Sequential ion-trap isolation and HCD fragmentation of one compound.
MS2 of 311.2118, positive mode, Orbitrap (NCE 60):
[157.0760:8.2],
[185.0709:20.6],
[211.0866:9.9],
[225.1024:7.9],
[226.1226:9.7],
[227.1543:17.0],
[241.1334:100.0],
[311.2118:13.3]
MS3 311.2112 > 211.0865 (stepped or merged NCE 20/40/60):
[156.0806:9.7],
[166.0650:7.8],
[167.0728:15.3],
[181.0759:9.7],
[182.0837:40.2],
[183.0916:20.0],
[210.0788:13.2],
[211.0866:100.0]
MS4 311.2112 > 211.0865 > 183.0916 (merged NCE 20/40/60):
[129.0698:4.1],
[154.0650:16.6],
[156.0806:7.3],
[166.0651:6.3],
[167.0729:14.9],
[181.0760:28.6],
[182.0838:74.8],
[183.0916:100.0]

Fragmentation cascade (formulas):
C20H27N2O+ -(C7H16)-> C13H11N2O+ -(CO)-> C12H11N2+
{"adduct": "[M+H]+", "formula": "C20H26N2O", "class": "Quinolines and derivatives / Benzoquinolines", "smiles": "CCCCCNc1c2c(nc3ccccc13)CC(C)(C)CC2=O"}
